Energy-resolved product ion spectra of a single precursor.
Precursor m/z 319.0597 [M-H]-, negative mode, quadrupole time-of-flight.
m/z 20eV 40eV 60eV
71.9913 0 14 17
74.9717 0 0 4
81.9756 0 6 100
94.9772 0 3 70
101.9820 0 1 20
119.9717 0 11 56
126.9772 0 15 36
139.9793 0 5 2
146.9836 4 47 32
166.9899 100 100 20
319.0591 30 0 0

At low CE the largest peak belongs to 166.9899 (C4H2F3N2S-); by high CE, 81.9756 (C3NS-) is largest.
fragments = 166.9899 C4H2F3N2S-, 146.9836 C4HF2N2S-, 126.9772 C4FN2S-, 81.9756 C3NS-
formula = C10H11F3N6OS
smiles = Cc1nnc(CNC(=O)Nc2nc(C(F)(F)F)cs2)n1C
